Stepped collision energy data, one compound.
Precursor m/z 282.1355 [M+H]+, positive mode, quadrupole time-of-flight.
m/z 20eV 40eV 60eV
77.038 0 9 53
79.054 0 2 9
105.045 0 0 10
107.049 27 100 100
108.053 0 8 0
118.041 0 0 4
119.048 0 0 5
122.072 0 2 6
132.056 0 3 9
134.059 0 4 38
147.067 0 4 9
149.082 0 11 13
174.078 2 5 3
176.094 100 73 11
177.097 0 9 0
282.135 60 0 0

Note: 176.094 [C8H10N5+] is the top peak at low CE, replaced by 107.049 [C7H7O+] once the energy is high.
Q: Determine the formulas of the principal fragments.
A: 176.094 C8H10N5+, 134.059 C8H8NO+, 107.049 C7H7O+, 77.038 C6H5+
Q: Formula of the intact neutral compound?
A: C15H15N5O
Q: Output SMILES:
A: CN(Cc1ccc(O)cc1)c1ncnc2nc(N)ccc12
